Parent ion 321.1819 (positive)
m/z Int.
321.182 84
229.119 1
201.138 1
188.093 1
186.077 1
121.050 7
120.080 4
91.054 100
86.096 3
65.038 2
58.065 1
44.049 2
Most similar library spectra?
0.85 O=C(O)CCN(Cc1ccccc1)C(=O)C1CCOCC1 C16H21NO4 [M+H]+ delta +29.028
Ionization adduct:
[M+H]+
Q: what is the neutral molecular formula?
C18H20N6
Peak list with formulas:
121.050 C5H5N4+; 120.080 C8H10N+; 91.054 C7H7+
Neutral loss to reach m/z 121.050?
C13H16N2
Diagnostic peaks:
91.054 = benzyl/tropylium
Proposed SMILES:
c1ccc(CN2CC3CN(c4ncnc5[nH]ncc45)CC3C2)cc1
Which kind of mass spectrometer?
Orbitrap ID-X
Energy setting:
NCE 20/45/60 merged
